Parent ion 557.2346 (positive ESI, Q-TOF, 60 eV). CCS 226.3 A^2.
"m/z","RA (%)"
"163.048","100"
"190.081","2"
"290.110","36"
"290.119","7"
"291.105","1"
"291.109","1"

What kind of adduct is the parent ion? [2M+Na]+
Uncharged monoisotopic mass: 267.1219
What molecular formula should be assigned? C12H17N3O4
Inferred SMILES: Cc1cc(C(=O)N2CCOCC2CC(=O)O)nn1C
